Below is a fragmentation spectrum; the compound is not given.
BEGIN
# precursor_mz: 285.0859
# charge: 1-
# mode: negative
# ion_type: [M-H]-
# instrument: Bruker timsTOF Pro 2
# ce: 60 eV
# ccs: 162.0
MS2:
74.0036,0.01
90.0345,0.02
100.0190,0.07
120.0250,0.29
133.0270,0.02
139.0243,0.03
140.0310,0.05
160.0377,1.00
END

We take [M-H]-, so the intact neutral weighs 285.0859 + 1.0073 = 286.0932 Da.
Accurate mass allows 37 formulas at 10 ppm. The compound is C13H13F3N2O2 (+0.9 ppm, 7 rings plus double bonds).
How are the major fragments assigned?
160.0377 C7H5F3N-, loss of C6H7NO2
140.0310 C7H4F2N-, loss of C6H8FNO2
139.0243 C7H3F2N-, loss of C6H9FNO2
120.0250 C7H3FN-, loss of C6H9F2NO2
100.0190 C7H2N-, loss of C6H10F3NO2
Candidate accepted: C1(C(=O)NC)(C(=O)Nc2cccc(C(F)(F)F)c2)CC1, C13H13F3N2O2.
